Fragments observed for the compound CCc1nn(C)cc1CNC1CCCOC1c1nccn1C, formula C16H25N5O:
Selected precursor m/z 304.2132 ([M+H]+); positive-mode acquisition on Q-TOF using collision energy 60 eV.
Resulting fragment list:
67.042  9 C4H5N+ / 68.050  7 C4H6N+ / 80.050  8 C5H6N+ / 82.065  13 C5H8N+ / 95.061  28 C5H7N2+ / 97.077  5 C5H9N2+ / 108.069  11 C6H8N2+ / 123.092  100 C7H11N2+
